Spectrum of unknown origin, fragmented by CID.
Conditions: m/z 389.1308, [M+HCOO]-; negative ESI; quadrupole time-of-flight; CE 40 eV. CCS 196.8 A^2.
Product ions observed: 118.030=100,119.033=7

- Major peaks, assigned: 118.030 C7H4NO-
- Propose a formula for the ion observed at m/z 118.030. C7H4NO-
- Interpret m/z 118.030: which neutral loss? C11H17N3O3S
- What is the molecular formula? C17H20N4O2S
- Putative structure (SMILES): Cc1cnc(C(C)(C)NC(=O)NCCOc2ccc(C#N)cc2)s1
